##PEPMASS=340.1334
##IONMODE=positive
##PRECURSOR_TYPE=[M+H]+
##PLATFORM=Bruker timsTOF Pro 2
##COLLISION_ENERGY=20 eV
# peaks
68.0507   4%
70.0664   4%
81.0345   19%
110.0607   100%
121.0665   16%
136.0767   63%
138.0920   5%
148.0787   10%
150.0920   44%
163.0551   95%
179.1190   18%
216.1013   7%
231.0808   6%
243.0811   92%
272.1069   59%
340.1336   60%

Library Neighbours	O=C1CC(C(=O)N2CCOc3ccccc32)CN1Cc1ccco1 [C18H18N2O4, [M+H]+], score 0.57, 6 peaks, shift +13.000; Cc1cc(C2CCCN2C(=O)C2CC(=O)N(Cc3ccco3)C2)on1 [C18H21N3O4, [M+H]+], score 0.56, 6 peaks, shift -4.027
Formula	C15H21N3O4S
Diagnostic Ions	70.0664 = pyrrolinium (proline/pyrrolidine immonium)
Name	N-[(3,5-dimethyl-1,2-oxazol-4-yl)methyl]-2-(furan-2-yl)-N-methylpyrrolidine-1-sulfonamide
Smiles	Cc1noc(C)c1CN(C)S(=O)(=O)N1CCCC1c1ccco1
